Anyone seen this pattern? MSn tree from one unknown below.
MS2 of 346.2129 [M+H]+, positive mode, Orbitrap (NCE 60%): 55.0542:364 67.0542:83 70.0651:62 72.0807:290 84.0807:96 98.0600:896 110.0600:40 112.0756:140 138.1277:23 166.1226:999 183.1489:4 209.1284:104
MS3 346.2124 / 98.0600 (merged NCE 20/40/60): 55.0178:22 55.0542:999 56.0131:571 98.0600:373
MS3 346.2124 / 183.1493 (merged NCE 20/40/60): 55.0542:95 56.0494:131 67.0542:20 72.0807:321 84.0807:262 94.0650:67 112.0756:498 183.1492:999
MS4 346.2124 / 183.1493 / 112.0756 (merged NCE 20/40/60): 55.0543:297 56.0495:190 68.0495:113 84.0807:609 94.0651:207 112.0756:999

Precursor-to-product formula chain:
C19H28N3O3+, minus C14H20N2O2 gives C5H8NO+
C19H28N3O3+, minus C9H9NO2 gives C10H19N2O+, minus C4H9N gives C6H10NO+
From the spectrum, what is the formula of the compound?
C19H27N3O3
Resolved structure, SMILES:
O=C(NCCc1cccc(O)c1)N1CCC(C(=O)N2CCCC2)CC1
